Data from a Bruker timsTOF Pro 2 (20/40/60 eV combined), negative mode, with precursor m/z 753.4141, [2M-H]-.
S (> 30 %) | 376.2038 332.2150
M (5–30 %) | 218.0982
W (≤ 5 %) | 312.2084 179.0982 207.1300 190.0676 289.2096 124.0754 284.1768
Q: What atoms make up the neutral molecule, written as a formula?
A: C20H28FN3O3
Q: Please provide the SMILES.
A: CCN1CCN(c2ccc(F)cc2C(C)NC(=O)C2(C(=O)O)CCC2)CC1
